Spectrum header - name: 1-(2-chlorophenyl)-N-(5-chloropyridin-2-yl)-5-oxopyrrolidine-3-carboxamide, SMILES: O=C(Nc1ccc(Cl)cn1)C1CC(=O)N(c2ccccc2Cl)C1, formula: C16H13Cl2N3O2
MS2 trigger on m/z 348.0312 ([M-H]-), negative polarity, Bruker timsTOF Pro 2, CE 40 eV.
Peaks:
80.9973 5 C4HO2-
111.9969 2 C5H3ClN-
126.0113 8 C6H5ClN-
127.0073 100 C5H4ClN2-
138.0116 9 C7H5ClN-
145.0421 5
165.0235 4
166.0063 63 C8H5ClNO-
173.0354 21 C9H5N2O2-
181.0169 28 C8H6ClN2O-
208.0169 6 C10H7ClNO2-
209.0118 67 C9H6ClN2O2-
